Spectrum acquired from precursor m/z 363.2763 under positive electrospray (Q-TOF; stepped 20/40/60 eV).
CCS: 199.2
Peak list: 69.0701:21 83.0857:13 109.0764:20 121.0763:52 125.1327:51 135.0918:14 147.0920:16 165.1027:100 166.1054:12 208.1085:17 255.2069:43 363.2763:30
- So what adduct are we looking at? [M+H]+
- Monoisotopic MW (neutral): 362.2682
- What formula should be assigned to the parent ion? C20H35N4O2+
- Which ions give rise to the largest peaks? 165.1027 C9H13N2O+, 125.1327 C9H17+, 121.0763 C7H9N2+
- What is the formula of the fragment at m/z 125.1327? C9H17+
- Fragment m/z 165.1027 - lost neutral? C11H22N2O
- Best-fit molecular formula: C20H34N4O2
- Total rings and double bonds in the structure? 6
- Functional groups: urea, pyrazole
- Resolved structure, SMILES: CC(C)(C)C1CCCC1N(C)C(=O)NC1CCOC(c2ccnn2C)C1
